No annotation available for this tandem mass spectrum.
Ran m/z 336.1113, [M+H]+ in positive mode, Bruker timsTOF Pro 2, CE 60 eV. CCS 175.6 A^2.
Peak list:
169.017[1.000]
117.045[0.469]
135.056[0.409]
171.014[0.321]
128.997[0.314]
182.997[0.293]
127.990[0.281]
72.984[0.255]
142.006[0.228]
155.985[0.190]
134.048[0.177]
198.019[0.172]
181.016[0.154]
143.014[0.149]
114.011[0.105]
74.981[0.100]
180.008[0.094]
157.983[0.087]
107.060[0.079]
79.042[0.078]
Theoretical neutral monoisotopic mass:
335.1037
Molecular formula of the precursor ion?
C16H19ClN3O3+
For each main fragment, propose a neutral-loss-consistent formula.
182.997 C7H4ClN2O2+; 181.016 C8H6ClN2O+; 169.017 C7H6ClN2O+; 155.985 C6H3ClNO2+; 142.006 C6H5ClNO+; 135.056 C7H7N2O+; 127.990 C5H3ClNO+; 117.045 C7H5N2+
Composition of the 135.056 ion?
C7H7N2O+
Product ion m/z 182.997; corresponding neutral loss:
C9H15NO
Determine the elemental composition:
C16H18ClN3O3
Determine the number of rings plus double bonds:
9
Notes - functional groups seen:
amide, pyridine, aryl chloride
SMILES:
Cc1noc(C)c1N(C)C(=O)c1cnc(OCC2CC2)c(Cl)c1
